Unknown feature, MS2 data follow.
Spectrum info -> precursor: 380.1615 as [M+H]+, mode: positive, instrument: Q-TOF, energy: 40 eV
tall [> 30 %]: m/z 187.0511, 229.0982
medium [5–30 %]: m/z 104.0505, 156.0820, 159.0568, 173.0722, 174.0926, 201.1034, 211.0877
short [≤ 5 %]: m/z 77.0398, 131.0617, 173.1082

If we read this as [M+H]+, the neutral should be 380.1615 - 1.0073 = 379.1542 Da.
Neutral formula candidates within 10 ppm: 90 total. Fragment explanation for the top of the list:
C18H22FN3O5 -0.3 ppm, 100%
C14H21N9O2S +0.9 ppm, 100%
C21H21N3O4 +2.7 ppm, 100%
C19H18FN7O -3.9 ppm, 100%
Candidate C21H21N3O4 preferred (+2.7 ppm, RDBE 13); candidates such as C18H22FN3O5 achieve the same coverage only with more heteroatom kinds.
Can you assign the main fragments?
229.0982 C13H13N2O2+, loss of C8H9NO2
211.0877 C13H11N2O+, loss of C8H11NO3
201.1034 C12H13N2O+, loss of C9H9NO3
187.0511 C10H7N2O2+, loss of C11H15NO2
104.0505 C7H6N+, loss of C14H16N2O4
Fragment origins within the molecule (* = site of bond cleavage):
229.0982 *C(=O)c1nn(-c2ccccc2)cc1OCCC
201.1034 *c1nn(-c2ccccc2)cc1OCCC
187.0511 *Oc1cn(-c2ccccc2)nc1C(*)=O
Compound: N-(2,3-dihydro-1,4-benzodioxin-6-yl)-1-phenyl-4-propoxy-1H-pyrazole-3-carboxamide. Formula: C21H21N3O4. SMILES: CCCOc1cn(-c2ccccc2)nc1C(=O)Nc1ccc2c(c1)OCCO2.
